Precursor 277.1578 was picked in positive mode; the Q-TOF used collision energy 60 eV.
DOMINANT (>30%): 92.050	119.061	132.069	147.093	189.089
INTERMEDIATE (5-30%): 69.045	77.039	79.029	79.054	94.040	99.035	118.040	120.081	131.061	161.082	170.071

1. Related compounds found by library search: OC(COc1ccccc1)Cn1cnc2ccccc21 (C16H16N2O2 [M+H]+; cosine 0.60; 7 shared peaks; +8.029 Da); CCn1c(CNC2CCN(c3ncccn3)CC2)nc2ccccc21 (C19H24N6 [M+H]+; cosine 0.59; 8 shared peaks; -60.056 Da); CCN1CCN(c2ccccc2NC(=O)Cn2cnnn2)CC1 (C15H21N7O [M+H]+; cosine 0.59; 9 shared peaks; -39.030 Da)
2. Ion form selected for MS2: [M+H]+
3. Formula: C13H17FN6
4. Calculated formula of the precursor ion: C13H18FN6+
5. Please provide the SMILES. CC1(F)CCCN(c2cc(-n3cccn3)nc(N)n2)C1
